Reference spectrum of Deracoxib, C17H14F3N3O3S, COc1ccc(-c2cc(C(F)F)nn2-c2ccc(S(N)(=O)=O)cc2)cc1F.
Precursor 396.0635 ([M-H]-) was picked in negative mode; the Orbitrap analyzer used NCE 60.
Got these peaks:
[316.0693 98]
[302.0661 540]
[297.0710 81]
[296.0630 78]
[277.0643 243]
[276.0569 145]
[266.0725 192]
[250.0536 99]
[249.0603 102]
[226.0350 257]
[160.0196 110]
[136.0197 999]
